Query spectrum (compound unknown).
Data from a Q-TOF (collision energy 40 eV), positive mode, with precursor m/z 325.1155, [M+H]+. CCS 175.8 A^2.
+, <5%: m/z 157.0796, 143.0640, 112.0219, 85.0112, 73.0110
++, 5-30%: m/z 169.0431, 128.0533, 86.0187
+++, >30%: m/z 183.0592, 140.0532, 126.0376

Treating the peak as [M+H]+ leaves a neutral of 325.1155 - 1.0073 = 324.1082 Da.
The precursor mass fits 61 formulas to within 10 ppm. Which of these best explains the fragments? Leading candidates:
C14H20N4OS2 +1.1 ppm, 100%
C11H21FN4O2S2 -2.4 ppm, 100%
C12H25N2O2PS2 -4.0 ppm, 100%
Parsimony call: C14H20N4OS2 (+1.1 ppm, RDBE 7) beats C11H21FN4O2S2, which covers the fragments equally but needs more heteroatom kinds.
Proposed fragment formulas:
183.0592 C8H11N2OS+, loss of C6H10N2S
169.0431 C7H9N2OS+, loss of C7H12N2S
140.0532 C7H10NS+, loss of C7H11N3OS
128.0533 C6H10NS+, loss of C8H11N3OS
126.0376 C6H8NS+, loss of C8H13N3OS
Product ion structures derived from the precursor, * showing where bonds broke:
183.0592 *C(=O)NCC(C)c1ncc(C)s1
169.0431 *C(=O)NCc1nc(C)c(C)s1
140.0532 *CC(C)c1ncc(C)s1
Identification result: 3-[(4,5-dimethyl-1,3-thiazol-2-yl)methyl]-1-[2-(5-methyl-1,3-thiazol-2-yl)propyl]urea (C14H20N4OS2) with SMILES Cc1cnc(C(C)CNC(=O)NCc2nc(C)c(C)s2)s1.
